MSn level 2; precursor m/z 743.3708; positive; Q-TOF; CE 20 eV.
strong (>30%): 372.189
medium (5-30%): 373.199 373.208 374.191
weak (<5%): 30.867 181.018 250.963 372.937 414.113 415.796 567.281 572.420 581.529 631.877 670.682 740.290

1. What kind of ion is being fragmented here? [2M+H]+
2. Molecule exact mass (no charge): 371.1821
3. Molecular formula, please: C18H24F3N3O2
4. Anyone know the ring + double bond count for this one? 7
